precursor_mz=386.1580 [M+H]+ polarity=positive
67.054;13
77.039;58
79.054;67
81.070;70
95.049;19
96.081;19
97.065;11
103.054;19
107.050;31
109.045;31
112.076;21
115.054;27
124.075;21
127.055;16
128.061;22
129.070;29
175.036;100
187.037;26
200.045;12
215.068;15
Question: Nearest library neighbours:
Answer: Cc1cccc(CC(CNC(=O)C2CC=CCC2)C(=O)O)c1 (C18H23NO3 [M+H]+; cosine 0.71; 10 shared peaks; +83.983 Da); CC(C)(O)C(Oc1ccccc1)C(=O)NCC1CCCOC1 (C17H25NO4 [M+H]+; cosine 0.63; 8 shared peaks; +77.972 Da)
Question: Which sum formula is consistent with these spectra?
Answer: C19H22F3NO4
Question: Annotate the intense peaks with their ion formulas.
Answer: 187.037 C9H6F3O+; 175.036 C8H6F3O+; 129.070 C10H9+; 128.061 C10H8+; 124.075 C7H10NO+; 81.070 C6H9+; 79.054 C6H7+; 77.039 C6H5+
Question: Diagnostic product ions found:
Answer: 77.039 = phenyl
Question: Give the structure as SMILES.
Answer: O=C(NC1(c2cccc(OC(F)(F)F)c2)CCOCC1)C1CC12CCOC2
Question: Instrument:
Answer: Bruker timsTOF Pro 2
Question: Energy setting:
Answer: 60 eV
Question: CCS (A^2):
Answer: 184.6
